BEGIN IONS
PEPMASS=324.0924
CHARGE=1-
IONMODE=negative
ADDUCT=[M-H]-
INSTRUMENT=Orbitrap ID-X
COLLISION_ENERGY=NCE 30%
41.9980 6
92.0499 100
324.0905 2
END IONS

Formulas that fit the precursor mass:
C16H15N5OS (-0.2 ppm), C16H21ClNO2P (-0.5 ppm), C13H16FN5O2S (-3.7 ppm), C14H22Cl2FNO2 (-4.6 ppm); 27 CHNOPSFCl formulas within 5 ppm
Formula:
C16H15N5OS
Peak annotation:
92.0499 C6H6N-, 41.9980 CNO-
SMILES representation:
O=C(Cc1cccnc1)NC1CN(c2ncnc3ccsc23)C1
